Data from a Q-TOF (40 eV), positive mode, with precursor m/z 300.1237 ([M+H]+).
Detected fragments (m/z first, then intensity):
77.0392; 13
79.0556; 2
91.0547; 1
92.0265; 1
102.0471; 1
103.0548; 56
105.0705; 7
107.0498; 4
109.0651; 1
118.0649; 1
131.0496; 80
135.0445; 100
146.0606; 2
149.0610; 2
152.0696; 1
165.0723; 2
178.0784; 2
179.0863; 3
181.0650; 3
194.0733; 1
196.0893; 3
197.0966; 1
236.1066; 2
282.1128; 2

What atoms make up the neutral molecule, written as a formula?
C17H17NO4
Interpreted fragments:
135.0445 C8H7O2+; 131.0496 C9H7O+; 107.0498 C7H7O+; 105.0705 C8H9+; 103.0548 C8H7+; 77.0392 C6H5+
What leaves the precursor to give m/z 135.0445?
C9H11NO2
What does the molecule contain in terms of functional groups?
carboxylic acid; amide; methoxy; benzene ring
Compound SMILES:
COc1ccc(C(=O)NCCc2cccc(C(=O)O)c2)cc1
Name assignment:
3-{2-[(4-methoxyphenyl)formamido]ethyl}benzoic acid
